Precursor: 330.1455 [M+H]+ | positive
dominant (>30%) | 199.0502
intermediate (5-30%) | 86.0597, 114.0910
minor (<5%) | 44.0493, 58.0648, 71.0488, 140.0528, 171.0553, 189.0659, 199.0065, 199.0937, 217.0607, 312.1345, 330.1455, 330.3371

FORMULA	C17H19N3O4
FRAGMENTS	199.0502 C11H7N2O2+; 114.0910 C6H12NO+; 86.0597 C4H8NO+
SMILES	O=C(c1cccc(Oc2cnccn2)c1)N1CCOCC1CCO
INSTRUMENT	Orbitrap ID-X
COLLISION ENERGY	NCE 30%
